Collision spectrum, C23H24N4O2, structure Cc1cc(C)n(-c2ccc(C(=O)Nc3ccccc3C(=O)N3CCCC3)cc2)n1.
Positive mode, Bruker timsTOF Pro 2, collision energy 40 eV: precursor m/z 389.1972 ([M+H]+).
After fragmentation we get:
- +, <5%: 171.092 [C11H11N2+]
- ++, 5-30%: 72.081 [C4H10N+]
- +++, >30%: 146.024 [C8H4NO2+]; 199.087 [C12H11N2O+]; 318.123 [C19H16N3O2+]
CCS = 193.4
